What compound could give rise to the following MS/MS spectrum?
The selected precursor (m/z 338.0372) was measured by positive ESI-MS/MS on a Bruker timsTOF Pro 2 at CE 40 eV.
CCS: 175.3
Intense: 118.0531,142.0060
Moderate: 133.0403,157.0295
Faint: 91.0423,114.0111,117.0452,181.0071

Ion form [M+H]+; neutral M computed as 338.0372 - 1.0073 = 337.0299.
Of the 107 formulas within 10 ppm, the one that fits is C14H12ClN3O3S (+3.4 ppm, RDBE 10).
The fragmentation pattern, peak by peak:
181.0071 C7H5N2O2S+, loss of C7H8ClNO
142.0060 C6H5ClNO+, loss of C8H8N2O2S
118.0531 C7H6N2+, loss of C7H7ClNO3S
117.0452 C7H5N2+, loss of C7H8ClNO3S
91.0423 C6H5N+, loss of C8H8ClN2O3S
Candidate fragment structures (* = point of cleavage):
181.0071 *S(=O)(=O)c1c[nH]c2ncccc12
142.0060 *Nc1ccc(O*)c(Cl)c1
118.0531 *c1c[nH]c2ncccc12
117.0452 *c1c[nH]c2ncccc12
Structure: COc1ccc(NS(=O)(=O)c2c[nH]c3ncccc23)cc1Cl (C14H12ClN3O3S).
